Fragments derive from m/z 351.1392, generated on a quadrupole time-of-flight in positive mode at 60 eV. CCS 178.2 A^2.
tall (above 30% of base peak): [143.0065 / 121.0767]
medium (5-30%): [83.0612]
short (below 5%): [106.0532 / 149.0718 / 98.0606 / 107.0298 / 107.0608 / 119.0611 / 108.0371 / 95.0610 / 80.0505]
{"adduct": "[M+H]+", "formula": "C17H20ClFN4O", "smiles": "CN1C(=O)CC(CNCc2cc(F)cc(Cl)c2)C1c1nccn1C"}
